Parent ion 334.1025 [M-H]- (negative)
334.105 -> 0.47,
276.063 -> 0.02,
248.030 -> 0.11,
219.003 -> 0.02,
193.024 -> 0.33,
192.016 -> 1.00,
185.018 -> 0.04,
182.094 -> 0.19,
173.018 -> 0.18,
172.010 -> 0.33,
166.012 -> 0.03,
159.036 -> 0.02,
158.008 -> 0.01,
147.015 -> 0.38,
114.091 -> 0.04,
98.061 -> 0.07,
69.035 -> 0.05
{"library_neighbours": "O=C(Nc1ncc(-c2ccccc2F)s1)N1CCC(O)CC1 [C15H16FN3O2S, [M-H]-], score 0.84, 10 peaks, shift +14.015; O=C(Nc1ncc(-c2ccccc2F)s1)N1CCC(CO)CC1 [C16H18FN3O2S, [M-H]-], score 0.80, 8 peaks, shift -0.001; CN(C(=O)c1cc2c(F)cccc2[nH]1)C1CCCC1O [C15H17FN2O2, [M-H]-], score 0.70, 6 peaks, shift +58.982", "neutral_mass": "335.1104", "candidate_formulas": "C13H16F3N3O4 (+1.4 ppm), C16H18FN3O2S (-1.8 ppm), C10H17F4N3O5 (-2.0 ppm); 68 CHNOPSFCl formulas within 10 ppm", "formula": "C16H18FN3O2S", "smiles": "CC(C)(O)C1CN(C(=O)Nc2ncc(-c3ccccc3F)s2)C1", "instrument": "Bruker timsTOF Pro 2", "collision_energy": "40 eV", "ccs": "185.3"}
